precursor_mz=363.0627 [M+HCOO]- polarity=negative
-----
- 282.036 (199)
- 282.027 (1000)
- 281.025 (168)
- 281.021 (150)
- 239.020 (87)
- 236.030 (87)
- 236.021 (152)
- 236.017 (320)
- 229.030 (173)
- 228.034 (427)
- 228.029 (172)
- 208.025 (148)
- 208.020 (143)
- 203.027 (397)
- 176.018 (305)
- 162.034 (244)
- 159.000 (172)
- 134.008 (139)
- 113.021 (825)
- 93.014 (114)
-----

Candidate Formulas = C16H12F2N2OS (+2.1 ppm), C11H20Cl2O6 (+2.5 ppm), C13H10F4N2O3 (+5.5 ppm); 81 CHNOPSFCl formulas within 10 ppm
Formula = C16H12F2N2OS
Fragments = 282.027 C15H7FN2OS-, 176.018 C9H6NOS-, 113.021 C6H3F2-, 93.014 C6H2F-
Name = N-[1-(2,3-difluorophenyl)ethyl]-1,3-benzothiazole-6-carboxamide
Smiles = CC(NC(=O)c1ccc2ncsc2c1)c1cccc(F)c1F
Instrument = Bruker timsTOF Pro 2
Collision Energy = 40 eV
Ccs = 181.1
